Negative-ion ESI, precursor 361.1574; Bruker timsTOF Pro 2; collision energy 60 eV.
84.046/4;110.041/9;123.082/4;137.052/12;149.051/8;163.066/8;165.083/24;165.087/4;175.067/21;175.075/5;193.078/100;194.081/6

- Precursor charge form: [M-H]-
- Neutral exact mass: 362.1642
- Which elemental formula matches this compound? C19H23FN2O4
- Ion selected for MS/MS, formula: C19H22FN2O4-
- What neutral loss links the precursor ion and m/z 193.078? C9H12O3
- Deduced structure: O=C(CC1(C(=O)O)CCCCC1)Nc1cc(N2CCCC2=O)ccc1F
